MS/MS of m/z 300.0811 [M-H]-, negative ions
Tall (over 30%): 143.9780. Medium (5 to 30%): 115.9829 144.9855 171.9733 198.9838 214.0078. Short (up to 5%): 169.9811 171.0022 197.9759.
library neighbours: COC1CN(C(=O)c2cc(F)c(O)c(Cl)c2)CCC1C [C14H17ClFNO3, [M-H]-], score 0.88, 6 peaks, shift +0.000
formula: C14H17ClFNO3
name: 3-chloro-5-fluoro-4-hydroxy-N-[1-(1-methoxycyclobutyl)ethyl]benzamide
smiles: COC1(C(C)NC(=O)c2cc(F)c(O)c(Cl)c2)CCC1
instrument: Bruker timsTOF Pro 2
collision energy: 60 eV
ccs: 173.5
